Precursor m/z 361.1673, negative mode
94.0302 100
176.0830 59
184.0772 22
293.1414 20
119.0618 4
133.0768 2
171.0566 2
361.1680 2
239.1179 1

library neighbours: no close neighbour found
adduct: [M-H]-
formula: C21H22N4O2
smiles: Cc1ccc(C(=O)N2CCCCC2c2cn[nH]c2)cc1Oc1ccncc1
instrument: Bruker timsTOF Pro 2
collision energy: 40 eV
ccs: 189.6
